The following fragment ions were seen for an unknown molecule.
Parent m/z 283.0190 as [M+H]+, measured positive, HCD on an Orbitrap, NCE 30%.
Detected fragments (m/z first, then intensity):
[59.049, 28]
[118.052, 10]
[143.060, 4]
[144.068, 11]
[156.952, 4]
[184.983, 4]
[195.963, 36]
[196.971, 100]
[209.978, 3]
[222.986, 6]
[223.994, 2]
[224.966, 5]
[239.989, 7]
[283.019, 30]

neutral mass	282.0116
precursor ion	C10H12BrN4O+
fragments	156.952 C5H4BrN+; 59.049 C3H7O+
formula	C10H11BrN4O
rdbe	7
groups	methoxy, pyridine, aryl bromide
smiles	COCCn1cc(-c2cncc(Br)c2)nn1
